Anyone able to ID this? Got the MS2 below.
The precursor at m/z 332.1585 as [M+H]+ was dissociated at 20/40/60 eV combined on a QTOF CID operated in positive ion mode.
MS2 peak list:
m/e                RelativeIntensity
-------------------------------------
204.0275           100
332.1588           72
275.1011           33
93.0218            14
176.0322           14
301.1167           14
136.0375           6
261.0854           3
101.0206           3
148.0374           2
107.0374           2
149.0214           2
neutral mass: 331.1508
formula: C15H20F3N3O2
smiles: C1C(C)N(C)C(C)CN1C(=O)c1ccc(OCC(F)(F)F)nc1
